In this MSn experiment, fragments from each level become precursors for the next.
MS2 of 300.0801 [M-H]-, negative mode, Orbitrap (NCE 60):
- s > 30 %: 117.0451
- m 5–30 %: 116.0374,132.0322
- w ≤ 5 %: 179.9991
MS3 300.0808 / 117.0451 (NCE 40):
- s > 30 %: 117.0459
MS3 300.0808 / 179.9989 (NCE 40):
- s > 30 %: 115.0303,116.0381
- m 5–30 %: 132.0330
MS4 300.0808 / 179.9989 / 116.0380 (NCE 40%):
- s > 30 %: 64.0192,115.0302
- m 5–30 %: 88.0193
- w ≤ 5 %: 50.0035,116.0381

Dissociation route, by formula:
C15H14N3O2S-, minus C8H9NO2S gives C7H5N2-
C15H14N3O2S-, minus C8H10N gives C7H4N2O2S-, minus O2S gives C7H4N2-
1. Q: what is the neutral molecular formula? C15H15N3O2S
2. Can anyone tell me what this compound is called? N-(3-ethylphenyl)-1H-pyrrolo[2,3-b]pyridine-3-sulfonamide
3. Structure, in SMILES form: CCc1cccc(NS(=O)(=O)c2c[nH]c3ncccc23)c1
